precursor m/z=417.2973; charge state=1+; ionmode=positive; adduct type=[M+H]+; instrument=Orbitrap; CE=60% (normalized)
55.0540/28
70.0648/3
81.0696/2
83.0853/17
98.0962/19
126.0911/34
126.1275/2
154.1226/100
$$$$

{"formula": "C22H36N6O2", "smiles": "NC(=O)C1CCN(c2nnc(C3CCCC3)n2CCC(=O)N2CCCCCC2)CC1"}
